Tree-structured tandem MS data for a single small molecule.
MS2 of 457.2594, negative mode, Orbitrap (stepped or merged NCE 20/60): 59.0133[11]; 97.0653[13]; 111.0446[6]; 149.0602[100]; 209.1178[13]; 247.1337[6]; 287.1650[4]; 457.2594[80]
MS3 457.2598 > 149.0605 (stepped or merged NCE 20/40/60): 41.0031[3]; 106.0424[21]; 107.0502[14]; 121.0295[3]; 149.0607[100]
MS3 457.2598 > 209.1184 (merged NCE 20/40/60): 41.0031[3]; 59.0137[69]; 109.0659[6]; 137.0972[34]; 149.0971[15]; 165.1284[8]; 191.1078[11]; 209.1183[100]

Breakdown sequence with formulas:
C27H37O6- -(C18H28O4)-> C9H9O2-
C27H37O6- -(C15H20O3)-> C12H17O3-
Adduct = [M-H]-
Formula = C27H38O6
Class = Lipids and lipid-like molecules / Prenol lipids
Np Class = Terpenoids / Triterpenoids
Smiles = C12(C)CC(=O)C3=C(C(O)CC4C(C)(C)C(=O)CCC34C)C1(C)C(=O)CC2C(C)CCC(=O)O
Name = lucidenic acid A
